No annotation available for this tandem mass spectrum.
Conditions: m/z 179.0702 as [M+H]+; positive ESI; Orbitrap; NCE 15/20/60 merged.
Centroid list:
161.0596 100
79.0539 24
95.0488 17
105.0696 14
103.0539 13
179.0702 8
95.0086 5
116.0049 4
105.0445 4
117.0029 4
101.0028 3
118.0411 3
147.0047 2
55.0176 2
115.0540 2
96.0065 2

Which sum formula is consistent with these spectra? C10H10O3
Tentative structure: Cc1cc2c(c(C(=O)O)c1)OCC2
